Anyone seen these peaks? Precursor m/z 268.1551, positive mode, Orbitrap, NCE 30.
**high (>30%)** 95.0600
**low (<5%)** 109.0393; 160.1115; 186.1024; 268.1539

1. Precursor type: [M+H]+
2. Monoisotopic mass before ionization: 267.1484
3. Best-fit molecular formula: C15H17N5
4. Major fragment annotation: 186.1024 C11H12N3+, 95.0600 C5H7N2+
5. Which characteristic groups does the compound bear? aniline nitrogen; benzene ring; imidazole; pyrazole
6. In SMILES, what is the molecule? c1ccc(NCc2nccn2C)c(-n2nccc2C)c1
